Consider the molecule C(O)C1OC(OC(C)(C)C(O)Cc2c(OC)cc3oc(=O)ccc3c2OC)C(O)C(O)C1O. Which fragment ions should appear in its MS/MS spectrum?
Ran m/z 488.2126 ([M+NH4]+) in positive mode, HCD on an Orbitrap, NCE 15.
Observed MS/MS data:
(309.133, 100) (C16H21O6+)
(291.123, 99) (C16H19O5+)
(219.065, 31) (C12H11O4+)
(273.112, 3) (C16H17O4+)
